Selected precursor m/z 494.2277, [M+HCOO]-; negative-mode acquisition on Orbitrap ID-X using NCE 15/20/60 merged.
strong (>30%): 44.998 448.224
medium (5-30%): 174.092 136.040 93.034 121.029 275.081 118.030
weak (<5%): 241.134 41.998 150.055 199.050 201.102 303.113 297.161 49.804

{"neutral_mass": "449.2315", "formula": "C26H31N3O4", "fragments": "275.081 C17H11N2O2-, 241.134 C15H17N2O-, 174.092 C11H12NO-, 136.040 C7H6NO2-, 121.029 C7H5O2-, 118.030 C7H4NO-, 93.034 C6H5O-, 41.998 CNO-", "smiles": "CCC(=O)Nc1ccc2c(c1)CN(C(=O)c1ccccc1OC)C(C(=O)N1CCCCC1)C2", "name": "N-[2-(2-METHOXYBENZOYL)-3-(PIPERIDINE-1-CARBONYL)-1,2,3,4-TETRAHYDROISOQUINOLIN-7-YL]PROPANAMIDE"}
